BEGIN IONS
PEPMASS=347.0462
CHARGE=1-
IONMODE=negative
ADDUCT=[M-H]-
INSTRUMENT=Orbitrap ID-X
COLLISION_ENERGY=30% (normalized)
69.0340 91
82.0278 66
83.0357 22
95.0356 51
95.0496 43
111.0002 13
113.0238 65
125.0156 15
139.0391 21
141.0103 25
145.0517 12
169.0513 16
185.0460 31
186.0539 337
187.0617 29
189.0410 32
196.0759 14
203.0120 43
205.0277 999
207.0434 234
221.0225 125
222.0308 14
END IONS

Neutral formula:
C16H14Cl2N4O
Deduce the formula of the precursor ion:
C16H13Cl2N4O-
The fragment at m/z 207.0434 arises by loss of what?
C7H5ClO
Putative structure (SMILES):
c1ccc(COc2ccc(Cl)cc2CNc2ncn[nH]2)c(Cl)c1
